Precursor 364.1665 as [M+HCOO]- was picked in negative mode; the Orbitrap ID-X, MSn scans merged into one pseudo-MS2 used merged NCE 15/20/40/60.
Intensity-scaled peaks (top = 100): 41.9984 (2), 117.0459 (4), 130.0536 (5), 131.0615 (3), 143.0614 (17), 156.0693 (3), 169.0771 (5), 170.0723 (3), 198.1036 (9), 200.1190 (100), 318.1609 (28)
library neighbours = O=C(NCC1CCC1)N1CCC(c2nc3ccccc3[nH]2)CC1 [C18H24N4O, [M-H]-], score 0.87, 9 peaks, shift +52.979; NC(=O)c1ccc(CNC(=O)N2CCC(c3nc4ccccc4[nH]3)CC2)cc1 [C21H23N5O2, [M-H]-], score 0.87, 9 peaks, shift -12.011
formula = C20H21N3O
rdbe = 12
smiles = O=C(Cc1ccccc1)N1CCC(c2nc3ccccc3[nH]2)CC1
